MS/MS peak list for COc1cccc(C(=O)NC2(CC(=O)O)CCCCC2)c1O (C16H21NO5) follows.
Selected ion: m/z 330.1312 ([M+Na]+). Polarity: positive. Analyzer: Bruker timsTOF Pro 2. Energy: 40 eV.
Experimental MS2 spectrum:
96.0434 = 11 [C5H6NO+]; 130.0452 = 10; 151.0384 = 11 [C8H7O3+]
173.0216 = 100 [C8H6NaO3+]; 330.1320 = 67 [C16H21NNaO5+]
CCS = 242.5
